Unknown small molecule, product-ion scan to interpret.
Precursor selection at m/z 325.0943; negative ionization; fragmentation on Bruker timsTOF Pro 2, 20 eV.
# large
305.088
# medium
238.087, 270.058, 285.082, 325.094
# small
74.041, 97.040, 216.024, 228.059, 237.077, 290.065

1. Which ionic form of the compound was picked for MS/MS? [M-H]-
2. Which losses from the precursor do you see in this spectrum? FH (hydrogen fluoride) to 305.088
3. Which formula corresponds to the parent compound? C14H16F2N4OS
4. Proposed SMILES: CSc1cnn(-c2ccccc2)c1NC(=O)N(C)CC(F)F
